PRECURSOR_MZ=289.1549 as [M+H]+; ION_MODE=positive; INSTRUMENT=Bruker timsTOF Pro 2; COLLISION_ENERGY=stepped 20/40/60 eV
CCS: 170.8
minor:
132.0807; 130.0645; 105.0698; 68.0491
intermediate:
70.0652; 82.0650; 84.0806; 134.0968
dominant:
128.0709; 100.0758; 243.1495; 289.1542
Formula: C16H20N2O3
Name: (2R)-1-[2-oxo-2-(1,2,3,4-tetrahydroisoquinolin-2-yl)ethyl]pyrrolidine-2-carboxylic acid
Smiles: O=C(O)C1CCCN1CC(=O)N1CCc2ccccc2C1
